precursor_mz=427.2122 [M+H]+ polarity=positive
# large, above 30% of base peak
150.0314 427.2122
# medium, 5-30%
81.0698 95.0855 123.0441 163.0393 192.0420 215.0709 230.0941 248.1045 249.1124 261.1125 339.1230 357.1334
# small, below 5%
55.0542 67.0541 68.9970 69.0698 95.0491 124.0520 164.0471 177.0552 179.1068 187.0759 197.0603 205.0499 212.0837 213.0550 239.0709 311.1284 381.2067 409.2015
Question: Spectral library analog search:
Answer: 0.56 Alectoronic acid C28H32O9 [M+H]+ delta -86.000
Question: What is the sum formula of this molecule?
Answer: C25H30O6
Question: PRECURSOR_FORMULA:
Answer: C25H31O6+
Question: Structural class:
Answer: Phenylpropanoids and polyketides > Isocoumarins and derivatives
Question: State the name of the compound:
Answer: 8-(2,4-dihydroxy-6-pentylphenoxy)-6-hydroxy-3-pentyl-1H-isochromen-1-one
Question: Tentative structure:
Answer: CCCCCc1cc2cc(O)cc(Oc3c(O)cc(O)cc3CCCCC)c2c(=O)o1
Question: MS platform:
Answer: Orbitrap ID-X
Question: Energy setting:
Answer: NCE 20/30/45/60 merged
